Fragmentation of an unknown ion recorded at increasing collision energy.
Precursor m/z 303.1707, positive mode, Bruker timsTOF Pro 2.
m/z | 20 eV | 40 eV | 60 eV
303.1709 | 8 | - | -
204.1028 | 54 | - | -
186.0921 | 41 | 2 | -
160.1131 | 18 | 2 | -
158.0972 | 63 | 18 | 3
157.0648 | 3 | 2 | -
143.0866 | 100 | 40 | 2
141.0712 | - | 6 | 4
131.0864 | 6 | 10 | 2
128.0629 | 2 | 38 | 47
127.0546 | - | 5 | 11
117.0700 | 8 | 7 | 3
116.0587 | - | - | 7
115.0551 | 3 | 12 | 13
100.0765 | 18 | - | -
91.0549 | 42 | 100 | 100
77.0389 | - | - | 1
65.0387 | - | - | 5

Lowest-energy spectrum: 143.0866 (C11H11+) on top. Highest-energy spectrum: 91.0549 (C7H7+) on top.
1. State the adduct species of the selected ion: [M+H]+
2. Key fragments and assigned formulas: 204.1028 C12H14NO2+; 186.0921 C12H12NO+; 160.1131 C11H14N+; 158.0972 C11H12N+; 143.0866 C11H11+; 131.0864 C10H11+; 128.0629 C10H8+; 127.0546 C10H7+
3. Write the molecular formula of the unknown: C17H22N2O3
4. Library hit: 3-(hydroxymethyl)-N-[(1R,5S,6R)-3-oxabicyclo[3.1.0]hexan-6-yl]-3-phenylpyrrolidine-1-carboxamide
5. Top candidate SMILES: O=C(NC1C2COCC21)N1CCC(CO)(c2ccccc2)C1
